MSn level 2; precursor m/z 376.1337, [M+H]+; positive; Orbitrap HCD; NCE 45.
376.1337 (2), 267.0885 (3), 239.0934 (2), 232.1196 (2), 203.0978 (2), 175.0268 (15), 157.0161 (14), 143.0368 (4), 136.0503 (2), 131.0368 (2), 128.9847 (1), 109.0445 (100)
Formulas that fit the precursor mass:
C19H17N7S (-0.5 ppm), C18H19ClFN5O (+0.6 ppm), C10H25N5O6S2 (+4.8 ppm); 51 CHNOPSFCl formulas within 5 ppm
From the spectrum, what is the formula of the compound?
C18H19ClFN5O
Note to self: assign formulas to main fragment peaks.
267.0885 C11H14ClN5O+, 157.0161 C6H6ClN2O+, 109.0445 C7H6F+
Propose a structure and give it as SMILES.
CCn1cc(Cl)c(C(=O)Nc2c(C)nn(Cc3cccc(F)c3)c2C)n1
